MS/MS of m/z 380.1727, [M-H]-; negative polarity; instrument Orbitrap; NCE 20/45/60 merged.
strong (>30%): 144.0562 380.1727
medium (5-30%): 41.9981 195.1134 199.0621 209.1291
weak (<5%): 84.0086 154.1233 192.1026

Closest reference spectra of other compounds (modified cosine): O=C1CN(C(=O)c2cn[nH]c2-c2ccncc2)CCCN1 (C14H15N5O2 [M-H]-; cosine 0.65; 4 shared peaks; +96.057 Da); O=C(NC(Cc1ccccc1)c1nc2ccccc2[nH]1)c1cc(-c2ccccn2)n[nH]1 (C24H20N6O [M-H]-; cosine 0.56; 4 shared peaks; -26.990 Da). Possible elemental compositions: C12H24F5N5O3 (+0.1 ppm), C20H23N5O3 (-0.3 ppm), C14H28ClF4N3O2 (-1.7 ppm); 29 CHNOPSFCl formulas within 5 ppm. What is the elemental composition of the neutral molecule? C20H23N5O3. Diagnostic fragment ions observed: 41.9981 = cyanate. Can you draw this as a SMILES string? C1(C)CC(C)CC2(C1)NC(=O)N(CC(=O)Nc1ccc3nccnc3c1)C2=O.
